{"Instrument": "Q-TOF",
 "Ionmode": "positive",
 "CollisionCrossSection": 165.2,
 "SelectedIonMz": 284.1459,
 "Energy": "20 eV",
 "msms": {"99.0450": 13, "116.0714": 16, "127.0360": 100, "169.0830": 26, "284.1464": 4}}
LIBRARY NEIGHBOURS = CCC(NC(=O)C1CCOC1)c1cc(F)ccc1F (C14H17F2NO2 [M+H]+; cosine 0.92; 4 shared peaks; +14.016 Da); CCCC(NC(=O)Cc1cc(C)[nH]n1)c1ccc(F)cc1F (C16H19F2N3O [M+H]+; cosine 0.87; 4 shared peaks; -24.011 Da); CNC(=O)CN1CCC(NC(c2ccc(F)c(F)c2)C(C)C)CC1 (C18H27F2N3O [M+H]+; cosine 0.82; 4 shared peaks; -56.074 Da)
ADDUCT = [M+H]+
NEUTRAL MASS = 283.1384
CANDIDATE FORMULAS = C15H19F2NO2 (+0.8 ppm), C12H20F3NO3 (-3.2 ppm), C8H16F3N7O (+6.3 ppm), C15H22FNOS (-7.0 ppm), C21H17N (+8.9 ppm); 18 CHNOPSFCl formulas within 10 ppm
FORMULA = C15H19F2NO2
PRECURSOR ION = C15H20F2NO2+
FRAGMENTS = 169.0830 C10H11F2+, 127.0360 C7H5F2+, 116.0714 C5H10NO2+, 99.0450 C5H7O2+
SMILES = CCCC(NC(=O)C1CCOC1)c1ccc(F)cc1F
